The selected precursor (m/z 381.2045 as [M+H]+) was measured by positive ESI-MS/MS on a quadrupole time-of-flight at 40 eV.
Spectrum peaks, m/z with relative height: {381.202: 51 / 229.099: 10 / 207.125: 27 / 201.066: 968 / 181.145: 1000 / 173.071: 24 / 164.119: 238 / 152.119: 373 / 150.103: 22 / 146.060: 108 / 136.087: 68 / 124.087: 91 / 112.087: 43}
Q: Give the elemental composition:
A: C20H24N6O2
Q: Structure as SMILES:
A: CCn1cnnc1C1CCCN(C(=O)c2cc(-c3ccc(OC)cc3)n[nH]2)C1
